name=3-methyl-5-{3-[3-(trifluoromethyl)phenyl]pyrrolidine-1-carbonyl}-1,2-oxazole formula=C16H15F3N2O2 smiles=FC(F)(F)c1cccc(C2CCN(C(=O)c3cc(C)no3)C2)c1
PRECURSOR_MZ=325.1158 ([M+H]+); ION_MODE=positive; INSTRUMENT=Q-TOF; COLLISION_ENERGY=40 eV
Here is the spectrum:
strong (>30%): 82.0287 [C4H4NO+] 110.0240 [C5H4NO2+]
medium (5-30%): 130.0779 [C10H10+] 159.0422 [C8H6F3+] 159.0607 [C11H8F+] 164.0442 179.0670 [C11H9F2+] 199.0735 [C11H10F3+]
weak (<5%): 115.0542 [C9H7+] 128.0620 [C10H8+] 129.0698 [C10H9+] 141.0699 177.0510 [C11H7F2+] 184.0369 [C9H5F3N+] 185.0580 [C10H8F3+] 198.0530 [C10H7F3N+] 206.0782 216.0996 [C11H13F3N+] 257.1086 [C15H14FN2O+] 305.1083 [C16H15F2N2O2+]
Collision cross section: 173.8
